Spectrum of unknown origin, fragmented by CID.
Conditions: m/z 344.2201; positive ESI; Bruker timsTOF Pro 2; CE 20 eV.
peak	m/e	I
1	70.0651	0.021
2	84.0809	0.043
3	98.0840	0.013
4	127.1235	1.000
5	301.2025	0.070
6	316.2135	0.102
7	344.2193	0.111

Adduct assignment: [M+H]+
If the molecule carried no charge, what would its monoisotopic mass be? 343.2121
What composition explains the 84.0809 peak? C5H10N+
Neutral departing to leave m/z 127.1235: C10H11N5O
Candidate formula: C17H25N7O
Q: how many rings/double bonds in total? 9
Functional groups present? amide; tertiary amine; benzene ring; piperazine
Compound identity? N-[4-methyl-3-(5-methyl-1H-1,2,3,4-tetrazol-1-yl)phenyl]-2-(4-methylpiperazin-1-yl)propanamide
Connectivity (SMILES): C1CN(C)CCN1C(C)C(=O)Nc1ccc(C)c(-n2nnnc2C)c1
